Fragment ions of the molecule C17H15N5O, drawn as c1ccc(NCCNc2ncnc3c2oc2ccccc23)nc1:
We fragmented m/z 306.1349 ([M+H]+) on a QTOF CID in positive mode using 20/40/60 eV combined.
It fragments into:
121.0764/100.0, 212.0824/41.6, 306.1355/39.4, 186.0666/19.7, 78.0341/17.1, 169.0401/10.0, 94.0654/4.1, 114.0340/3.6
CCS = 169.7
